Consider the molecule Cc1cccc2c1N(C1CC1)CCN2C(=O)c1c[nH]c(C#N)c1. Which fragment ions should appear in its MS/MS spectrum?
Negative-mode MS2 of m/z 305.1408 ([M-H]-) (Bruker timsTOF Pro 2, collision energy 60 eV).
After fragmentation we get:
S 30-100%: 90.022 | M 5-30%: 119.024 130.066 131.061 | W 0-5%: 106.066 116.050 118.017 144.069 145.076 157.077
